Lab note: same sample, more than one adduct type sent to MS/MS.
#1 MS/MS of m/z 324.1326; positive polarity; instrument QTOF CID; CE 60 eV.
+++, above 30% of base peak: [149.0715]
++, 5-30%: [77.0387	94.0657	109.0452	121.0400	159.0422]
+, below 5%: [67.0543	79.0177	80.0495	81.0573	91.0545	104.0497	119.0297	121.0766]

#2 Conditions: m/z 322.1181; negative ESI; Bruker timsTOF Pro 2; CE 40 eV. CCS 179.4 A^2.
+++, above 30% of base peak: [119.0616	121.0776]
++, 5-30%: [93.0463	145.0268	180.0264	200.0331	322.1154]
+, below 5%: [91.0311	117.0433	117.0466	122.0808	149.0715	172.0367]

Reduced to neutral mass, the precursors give 323.1253 from 324.1326 as [M+H]+; 323.1254 from 322.1181 as [M-H]-.
Elemental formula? C16H16F3N3O. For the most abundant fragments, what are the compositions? from the [M+H]+ precursor, 159.0422 C8H6F3+, 149.0715 C8H9N2O+, 121.0400 C6H5N2O+, 109.0452 C7H6F+, 77.0387 C6H5+. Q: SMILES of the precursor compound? O=C(NCc1ccc(C(F)(F)F)cc1)c1[nH]nc2c1CCCC2.
